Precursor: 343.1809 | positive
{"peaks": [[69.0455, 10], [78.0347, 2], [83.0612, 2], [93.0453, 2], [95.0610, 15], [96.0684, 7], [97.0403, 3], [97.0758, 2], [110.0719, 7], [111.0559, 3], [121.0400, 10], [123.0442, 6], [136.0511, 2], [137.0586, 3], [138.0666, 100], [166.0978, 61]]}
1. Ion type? [M+H]+
2. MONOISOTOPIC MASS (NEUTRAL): 342.1726
3. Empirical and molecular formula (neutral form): C15H26N4O3S
4. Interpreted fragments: 166.0978 C8H12N3O+; 138.0666 C6H8N3O+; 121.0400 C6H5N2O+; 95.0610 C5H7N2+; 69.0455 C3H5N2+
5. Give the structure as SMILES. CCn1nc(C)c(NC(=O)N2CCC(C)(C)S(=O)(=O)CC2)c1C
6. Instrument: Bruker timsTOF Pro 2
7. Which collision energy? 60 eV
8. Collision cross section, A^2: 182.8
